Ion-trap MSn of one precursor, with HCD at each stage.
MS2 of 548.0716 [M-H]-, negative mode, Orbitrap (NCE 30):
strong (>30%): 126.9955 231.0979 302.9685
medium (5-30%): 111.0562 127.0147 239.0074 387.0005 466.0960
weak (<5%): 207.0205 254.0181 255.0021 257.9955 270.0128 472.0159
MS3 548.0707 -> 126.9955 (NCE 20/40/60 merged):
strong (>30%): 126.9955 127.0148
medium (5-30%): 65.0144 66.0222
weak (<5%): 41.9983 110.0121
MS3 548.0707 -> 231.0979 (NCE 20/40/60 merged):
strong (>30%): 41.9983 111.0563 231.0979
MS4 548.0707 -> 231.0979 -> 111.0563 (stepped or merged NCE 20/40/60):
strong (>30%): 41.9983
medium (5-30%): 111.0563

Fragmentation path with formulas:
C21H21ClF2N3O8S- -(C15H17F2N3O7S)-> C6H4ClO-
formula: C21H22ClF2N3O8S
smiles: COCCOC(=O)N1CCN(S(=O)(=O)c2cc(F)c(Oc3ccc(Cl)cc3)c(F)c2)C(C(=O)NO)C1
